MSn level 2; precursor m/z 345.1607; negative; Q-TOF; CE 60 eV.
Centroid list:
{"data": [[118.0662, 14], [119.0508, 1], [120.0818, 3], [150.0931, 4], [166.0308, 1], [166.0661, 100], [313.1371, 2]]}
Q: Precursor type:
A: [M-H]-
Q: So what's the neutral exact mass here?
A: 346.1681
Q: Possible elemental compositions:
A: C22H22N2O2 (-0.4 ppm), C13H24FN6O2P (-0.8 ppm), C9H27ClN8O2S (+3.9 ppm), C20H27O3P (-5.2 ppm); 53 CHNOPSFCl formulas within 10 ppm
Q: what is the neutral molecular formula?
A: C22H22N2O2
Q: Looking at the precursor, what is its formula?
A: C22H21N2O2-
Q: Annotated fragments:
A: 166.0661 C12H8N-, 150.0931 C9H12NO-, 118.0662 C8H8N-
Q: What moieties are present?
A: amide, methoxy, benzene ring, pyridine
Q: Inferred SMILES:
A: COC(C)c1cccc(NC(=O)c2cccc(-c3ccccn3)c2C)c1
